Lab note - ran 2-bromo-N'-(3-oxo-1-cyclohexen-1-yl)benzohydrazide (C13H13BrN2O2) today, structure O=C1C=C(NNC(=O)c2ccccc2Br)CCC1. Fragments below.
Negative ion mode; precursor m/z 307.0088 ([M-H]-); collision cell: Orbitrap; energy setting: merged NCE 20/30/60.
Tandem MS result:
big peaks, > 30 %: m/z 78.9182	307.0078
mid-size peaks, 5–30 %: m/z 41.9980	227.0817	151.0504	110.0604
